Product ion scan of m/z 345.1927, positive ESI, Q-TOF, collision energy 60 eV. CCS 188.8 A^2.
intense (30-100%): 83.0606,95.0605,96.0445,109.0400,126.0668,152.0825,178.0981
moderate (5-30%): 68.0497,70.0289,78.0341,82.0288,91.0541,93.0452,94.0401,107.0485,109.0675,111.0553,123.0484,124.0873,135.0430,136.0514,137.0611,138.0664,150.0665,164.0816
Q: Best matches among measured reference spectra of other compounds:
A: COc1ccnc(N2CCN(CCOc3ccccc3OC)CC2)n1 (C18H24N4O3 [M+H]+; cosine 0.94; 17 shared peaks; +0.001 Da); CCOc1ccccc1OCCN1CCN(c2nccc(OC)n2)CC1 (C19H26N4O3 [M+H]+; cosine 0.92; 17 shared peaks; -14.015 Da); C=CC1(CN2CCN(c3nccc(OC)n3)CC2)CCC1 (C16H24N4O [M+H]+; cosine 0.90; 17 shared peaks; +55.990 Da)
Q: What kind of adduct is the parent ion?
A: [M+H]+
Q: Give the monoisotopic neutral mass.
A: 344.1848
Q: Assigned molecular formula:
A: C18H24N4O3
Q: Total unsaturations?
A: 9
Q: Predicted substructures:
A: methoxy, tertiary amine, benzene ring, piperazine, pyrimidine
Q: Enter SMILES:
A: O(C)c1ccnc(N2CCN(CCOc3ccc(OC)cc3)CC2)n1
Q: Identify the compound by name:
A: 4-methoxy-2-{4-[2-(4-methoxyphenoxy)ethyl]piperazin-1-yl}pyrimidine
